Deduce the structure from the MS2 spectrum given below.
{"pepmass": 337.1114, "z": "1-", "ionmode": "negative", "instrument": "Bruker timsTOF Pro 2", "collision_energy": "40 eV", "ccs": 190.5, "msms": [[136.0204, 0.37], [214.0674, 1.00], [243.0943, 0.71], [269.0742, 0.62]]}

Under [M-H]-, neutral M equals 337.1114 + 1.0073 = 338.1187 Da.
Formula: C18H15FN4O2, +2.3 ppm, RDBE 13 (one of 75 candidates at 10 ppm).
Diagnostic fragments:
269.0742 C15H10FN2O2-, loss of C3H4N2
243.0943 C14H12FN2O-, loss of C4H2N2O
214.0674 C13H9FNO-, loss of C5H5N3O
136.0204 C7H3FNO-, loss of C11H11N3O
Match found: C18H15FN4O2 / O=C(Nc1ccc(F)cc1)c1ccc(CNC(=O)c2cc[nH]n2)cc1
